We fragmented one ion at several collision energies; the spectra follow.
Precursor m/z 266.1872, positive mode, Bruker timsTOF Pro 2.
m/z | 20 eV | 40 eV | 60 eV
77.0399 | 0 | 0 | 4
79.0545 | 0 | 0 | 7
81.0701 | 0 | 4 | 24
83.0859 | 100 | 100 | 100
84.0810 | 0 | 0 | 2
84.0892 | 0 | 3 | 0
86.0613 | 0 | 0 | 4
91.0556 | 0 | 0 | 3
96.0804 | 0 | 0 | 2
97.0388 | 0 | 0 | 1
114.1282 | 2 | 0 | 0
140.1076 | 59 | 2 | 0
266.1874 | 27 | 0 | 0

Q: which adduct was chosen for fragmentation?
[M+H]+
Peak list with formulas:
140.1076 C8H14NO+; 83.0859 C6H11+; 81.0701 C6H9+
Formula:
C14H23N3O2
Structural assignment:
CCc1onc(C)c1NC(=O)N(C)CC1CCCC1
